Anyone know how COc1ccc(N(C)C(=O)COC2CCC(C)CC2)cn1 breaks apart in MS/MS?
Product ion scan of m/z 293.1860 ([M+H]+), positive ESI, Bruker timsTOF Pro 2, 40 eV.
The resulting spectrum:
94.066:12 97.102:22 108.045:7 110.061:28 122.061:32 123.057:12 124.064:62 124.076:8 126.056:52 135.056:20 136.064:31 137.071:25 138.079:12 139.087:84 147.056:6 151.087:23 164.059:100 179.083:20 197.093:33 293.186:10
